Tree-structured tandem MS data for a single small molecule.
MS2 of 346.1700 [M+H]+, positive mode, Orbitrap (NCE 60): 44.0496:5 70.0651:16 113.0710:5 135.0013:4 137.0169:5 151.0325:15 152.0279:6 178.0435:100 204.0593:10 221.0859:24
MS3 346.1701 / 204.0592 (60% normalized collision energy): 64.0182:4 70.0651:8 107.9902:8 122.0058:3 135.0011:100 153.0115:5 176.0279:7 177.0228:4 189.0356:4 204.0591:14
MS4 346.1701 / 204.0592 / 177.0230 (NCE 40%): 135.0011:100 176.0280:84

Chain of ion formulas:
C17H24N5OS+, minus C7H14N2O gives C10H10N3S+
- Formula: C17H23N5OS
- Any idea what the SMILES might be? O=C(NC1CCCCC1)N1CCN(c2ncnc3sccc23)CC1
